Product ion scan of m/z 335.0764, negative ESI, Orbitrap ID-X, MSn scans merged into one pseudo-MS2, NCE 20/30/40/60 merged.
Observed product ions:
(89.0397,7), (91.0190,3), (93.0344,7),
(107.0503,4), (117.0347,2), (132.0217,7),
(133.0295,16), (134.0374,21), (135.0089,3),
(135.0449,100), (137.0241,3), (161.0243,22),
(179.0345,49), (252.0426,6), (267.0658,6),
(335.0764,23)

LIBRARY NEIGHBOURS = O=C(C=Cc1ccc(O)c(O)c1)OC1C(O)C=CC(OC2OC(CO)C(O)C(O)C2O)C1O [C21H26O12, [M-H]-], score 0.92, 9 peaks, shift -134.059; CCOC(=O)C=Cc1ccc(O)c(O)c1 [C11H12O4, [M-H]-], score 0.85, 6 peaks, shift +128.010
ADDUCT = [M-H]-
NEUTRAL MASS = 336.0845
CANDIDATE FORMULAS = C14H18F2O5S (-1.9 ppm), C16H16O8 (-2.5 ppm), C12H21ClN4OS2 (-2.5 ppm); 48 CHNOPSFCl formulas within 5 ppm
FORMULA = C16H16O8
FRAGMENTS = 179.0345 C9H7O4-; 161.0243 C9H5O3-; 135.0449 C8H7O2-; 134.0374 C8H6O2-; 133.0295 C8H5O2-; 132.0217 C8H4O2-; 93.0344 C6H5O-; 89.0397 C7H5-
NP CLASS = Shikimates and Phenylpropanoids > Phenylpropanoids (C6-C3) > Cinnamic acids and derivatives
SMILES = O=C(C=Cc1ccc(O)c(O)c1)OC1CC(C(=O)O)=CC(O)C1O
NAME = 5-O-Caffeoylshikimic acid
REPORTED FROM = Sarcandra glabra, Pteridium aquilinum, Equisetum bogotense and others
